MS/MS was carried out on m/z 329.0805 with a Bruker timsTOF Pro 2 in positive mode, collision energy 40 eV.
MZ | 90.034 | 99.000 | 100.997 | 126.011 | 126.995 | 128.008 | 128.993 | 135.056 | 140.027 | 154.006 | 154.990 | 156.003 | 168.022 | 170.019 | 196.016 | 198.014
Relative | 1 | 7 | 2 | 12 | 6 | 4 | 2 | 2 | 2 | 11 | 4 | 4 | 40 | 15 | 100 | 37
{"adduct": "[M+H]+", "formula": "C16H13ClN4O2", "precursor_ion": "C16H14ClN4O2+", "groups": "amide, benzene ring, pyrazole, aryl chloride", "name": "2-chloro-5-acetamido-N-(2H-indazol-6-yl)benzamide", "smiles": "CC(=O)Nc1ccc(Cl)c(C(=O)Nc2ccc3c[nH]nc3c2)c1"}
